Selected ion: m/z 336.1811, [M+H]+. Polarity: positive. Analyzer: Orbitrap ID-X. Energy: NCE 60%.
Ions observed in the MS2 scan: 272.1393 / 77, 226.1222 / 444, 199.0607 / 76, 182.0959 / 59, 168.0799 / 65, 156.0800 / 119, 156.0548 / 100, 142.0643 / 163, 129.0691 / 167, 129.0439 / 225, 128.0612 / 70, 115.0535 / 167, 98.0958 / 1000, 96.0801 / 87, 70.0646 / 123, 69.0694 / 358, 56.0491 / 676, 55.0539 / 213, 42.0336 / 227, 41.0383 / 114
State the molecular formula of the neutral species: C19H21N5O. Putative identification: 1-(3-CYCLOPROPYL-1,2,4-OXADIAZOL-5-YL)-4-(4-METHYLPIPERIDIN-1-YL)PHTHALAZINE. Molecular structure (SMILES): C1CN(c2nnc(-c3nc(C4CC4)no3)c3ccccc23)CCC1C.
